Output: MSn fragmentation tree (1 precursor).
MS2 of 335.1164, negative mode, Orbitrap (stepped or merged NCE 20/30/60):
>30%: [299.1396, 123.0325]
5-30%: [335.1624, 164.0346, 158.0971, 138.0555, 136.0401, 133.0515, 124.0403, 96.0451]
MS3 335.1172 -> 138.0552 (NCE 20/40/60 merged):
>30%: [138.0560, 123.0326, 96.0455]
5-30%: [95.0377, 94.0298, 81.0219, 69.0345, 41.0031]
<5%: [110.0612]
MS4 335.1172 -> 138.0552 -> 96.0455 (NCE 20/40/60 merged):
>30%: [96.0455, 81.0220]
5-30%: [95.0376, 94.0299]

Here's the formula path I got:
C17H20ClN2O3- -(C10H12ClNO)-> C7H8NO2- -(C2H2O)-> C5H6NO-
How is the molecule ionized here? [M+Cl]-. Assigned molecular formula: C17H20N2O3. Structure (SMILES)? Cc1[nH]ccc(=O)c1OCC(=O)Nc1ccc(C(C)C)cc1.
